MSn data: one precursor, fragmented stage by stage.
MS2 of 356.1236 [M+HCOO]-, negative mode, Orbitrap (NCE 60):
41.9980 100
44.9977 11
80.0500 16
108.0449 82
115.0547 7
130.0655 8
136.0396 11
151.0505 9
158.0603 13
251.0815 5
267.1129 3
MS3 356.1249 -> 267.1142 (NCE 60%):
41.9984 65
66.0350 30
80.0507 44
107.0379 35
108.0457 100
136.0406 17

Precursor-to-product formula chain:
C18H18N3O5- -(C2H3NO3)-> C16H15N2O2-
{"formula": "C17H17N3O3", "smiles": "c1ccc2c(c1)CC(C(N)=O)N(C(=O)c1cc(C)[nH]c(=O)c1)C2"}
